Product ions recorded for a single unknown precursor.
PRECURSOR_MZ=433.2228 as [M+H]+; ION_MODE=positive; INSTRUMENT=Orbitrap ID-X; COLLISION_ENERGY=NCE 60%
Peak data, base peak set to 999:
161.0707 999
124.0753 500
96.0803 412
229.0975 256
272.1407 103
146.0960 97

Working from [M+H]+: M = 433.2228 - 1.0073 = 432.2155 Da.
Formula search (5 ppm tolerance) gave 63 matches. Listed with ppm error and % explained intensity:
C15H26F2N10O3 -0.5 ppm, 100%
C20H29ClN8O +0.6 ppm, 100%
C25H28N4O3 -1.4 ppm, 100%
C16H30FN8O3P -1.7 ppm, 100%
C18H28N10OS -3.0 ppm, 100%
Coverage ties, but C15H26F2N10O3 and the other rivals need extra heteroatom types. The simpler C25H28N4O3 is right (-1.4 ppm; RDBE 14).
Working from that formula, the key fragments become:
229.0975 C13H13N2O2+, loss of C12H16N2O
161.0707 C9H9N2O+, loss of C16H20N2O2
146.0960 C10H12N+, loss of C15H17N3O3
124.0753 C7H10NO+, loss of C18H19N3O2
96.0803 C6H10N+, loss of C19H19N3O3
Spectrum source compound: COc1ccc(-c2noc(C3CCN(CC(=O)Nc4ccc5c(c4)CCC5)CC3)n2)cc1, C25H28N4O3.
